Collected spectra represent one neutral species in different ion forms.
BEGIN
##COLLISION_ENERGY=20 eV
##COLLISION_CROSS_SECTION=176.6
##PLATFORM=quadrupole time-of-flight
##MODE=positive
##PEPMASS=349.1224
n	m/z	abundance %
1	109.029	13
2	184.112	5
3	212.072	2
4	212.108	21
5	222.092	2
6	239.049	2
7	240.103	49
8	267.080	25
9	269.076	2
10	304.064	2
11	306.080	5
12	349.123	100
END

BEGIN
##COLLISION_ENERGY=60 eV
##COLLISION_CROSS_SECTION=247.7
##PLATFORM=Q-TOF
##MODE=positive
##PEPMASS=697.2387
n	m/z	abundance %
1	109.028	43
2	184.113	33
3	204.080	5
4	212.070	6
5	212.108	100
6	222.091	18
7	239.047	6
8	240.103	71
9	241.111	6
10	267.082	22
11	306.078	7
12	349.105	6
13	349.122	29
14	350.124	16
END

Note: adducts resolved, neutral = 348.1151 from 349.1224 as [M+H]+, 348.1157 from 697.2387 as [2M+H]+.
Suggest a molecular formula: C17H20N2O4S
Determine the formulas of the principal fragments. from the [M+H]+ precursor, 267.080 C12H15N2O3S+; 240.103 C15H14NO2+; 212.108 C14H14NO+; 184.112 C13H14N+; 109.029 C6H5O2+
Suggested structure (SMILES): C1CCc2ccc(S(=O)(=O)N(C)C)cc2N1C(=O)c1ccoc1C
